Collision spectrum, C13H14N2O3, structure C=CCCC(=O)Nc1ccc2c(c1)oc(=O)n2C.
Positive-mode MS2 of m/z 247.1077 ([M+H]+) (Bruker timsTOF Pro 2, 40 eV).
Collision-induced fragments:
65.0390:2 90.0340:3 91.0420:3 92.0502:19 93.0578:4 94.0659:3 108.0451:7 119.0613:13 121.0767:16 163.0510:100 165.0638:4
